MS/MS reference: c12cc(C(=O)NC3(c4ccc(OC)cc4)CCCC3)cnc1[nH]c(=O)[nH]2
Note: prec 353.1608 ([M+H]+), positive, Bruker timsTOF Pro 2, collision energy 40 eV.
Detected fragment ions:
121.0655 3
134.0355 5
136.0513 12
162.0302 5
175.1128 3
179.0568 100
